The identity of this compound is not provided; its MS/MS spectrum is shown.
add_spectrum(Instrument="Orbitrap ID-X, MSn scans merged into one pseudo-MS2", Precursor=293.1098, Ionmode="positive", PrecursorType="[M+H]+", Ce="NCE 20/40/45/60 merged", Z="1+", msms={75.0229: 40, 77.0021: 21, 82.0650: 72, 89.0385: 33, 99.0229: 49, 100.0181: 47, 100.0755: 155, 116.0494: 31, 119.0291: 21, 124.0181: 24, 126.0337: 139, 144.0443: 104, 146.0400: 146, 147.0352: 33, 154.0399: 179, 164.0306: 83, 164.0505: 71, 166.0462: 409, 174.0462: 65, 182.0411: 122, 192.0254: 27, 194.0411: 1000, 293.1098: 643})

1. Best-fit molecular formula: C15H14F2N2O2
2. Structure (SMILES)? O=C(c1cnc2c(F)ccc(F)c2c1)N1CCCC(O)C1
